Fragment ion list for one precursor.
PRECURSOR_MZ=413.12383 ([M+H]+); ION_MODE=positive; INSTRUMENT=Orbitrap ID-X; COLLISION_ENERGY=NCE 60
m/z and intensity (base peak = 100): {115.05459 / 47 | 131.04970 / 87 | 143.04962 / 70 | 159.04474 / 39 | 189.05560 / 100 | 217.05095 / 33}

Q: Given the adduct [M+H]+, what is the neutral mass? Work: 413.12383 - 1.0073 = 412.1166 Da.
Filtering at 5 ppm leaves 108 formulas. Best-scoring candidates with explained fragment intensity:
C15H20N6O6S +0.1 ppm, 100%
C13H14F2N10O4 -0.5 ppm, 100%
C19H21FO9 -1.0 ppm, 100%
C23H16N4O4 -1.5 ppm, 100%
C22H20O8 +1.8 ppm, 100%
Fragment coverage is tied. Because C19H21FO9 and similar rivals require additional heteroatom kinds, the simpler C22H20O8 is chosen (+1.8 ppm; RDBE 13).
Peak-by-peak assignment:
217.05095 C12H9O4+, loss of C10H12O4
189.05560 C11H9O3+, loss of C11H12O5
159.04474 C10H7O2+, loss of C12H14O6
143.04962 C10H7O+, loss of C12H14O7
131.04970 C9H7O+, loss of C13H14O7
Here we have Podophyllotoxone, C22H20O8, whose SMILES is COc1cc(C2c3cc4c(cc3C(=O)C3COC(=O)C32)OCO4)cc(OC)c1OC.
Based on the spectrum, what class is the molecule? Lignan lactones
